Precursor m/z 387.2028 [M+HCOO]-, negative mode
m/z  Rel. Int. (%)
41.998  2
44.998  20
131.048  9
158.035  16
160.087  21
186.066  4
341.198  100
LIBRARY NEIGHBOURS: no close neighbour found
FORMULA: C19H26N4O2
SMILES: CCn1ncc2ccc(NC(=O)N3CCCC3C3CCOCC3)cc21
INSTRUMENT: Orbitrap ID-X
COLLISION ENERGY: NCE 15/20/60 merged
